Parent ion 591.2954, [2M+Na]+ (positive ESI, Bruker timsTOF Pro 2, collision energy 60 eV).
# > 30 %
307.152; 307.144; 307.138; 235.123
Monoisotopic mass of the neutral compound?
284.1525
Which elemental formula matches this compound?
C17H20N2O2
Fragmentation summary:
235.123 C16H15N2+
Best-matching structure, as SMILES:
CC(NC(=O)c1nccc2ccccc12)C1(OC)CCC1
Common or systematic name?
N-[1-(1-methoxycyclobutyl)ethyl]isoquinoline-1-carboxamide
